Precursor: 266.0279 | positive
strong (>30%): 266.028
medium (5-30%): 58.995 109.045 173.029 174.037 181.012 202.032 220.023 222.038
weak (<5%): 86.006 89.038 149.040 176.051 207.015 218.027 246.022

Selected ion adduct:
[M+H]+
Candidate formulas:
C12H8FNO3S (-1.0 ppm), C6H7F4NO6 (-1.2 ppm), C5H14ClFN3O2PS (-4.0 ppm); 18 CHNOPSFCl formulas within 5 ppm
Formula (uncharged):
C12H8FNO3S
Structure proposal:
O=C(O)c1cnc(C=Cc2ccc(O)c(F)c2)s1
Exam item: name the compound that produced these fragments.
2-[2-(3-fluoro-4-hydroxyphenyl)ethenyl]-1,3-thiazole-5-carboxylic acid
Instrument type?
Orbitrap ID-X
Energy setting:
merged NCE 20/45/60
